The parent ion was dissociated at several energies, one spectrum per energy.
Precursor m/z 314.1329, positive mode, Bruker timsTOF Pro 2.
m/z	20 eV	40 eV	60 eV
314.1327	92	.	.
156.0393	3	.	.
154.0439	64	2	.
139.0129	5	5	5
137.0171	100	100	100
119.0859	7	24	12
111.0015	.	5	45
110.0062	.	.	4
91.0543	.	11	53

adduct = [M+H]+
fragments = 154.0439 C6H8N3S+, 137.0171 C6H5N2S+, 119.0859 C9H11+
formula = C17H19N3OS
smiles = c1ccccc1C(C)(C)CC(=O)NCc1cn2ccsc2n1
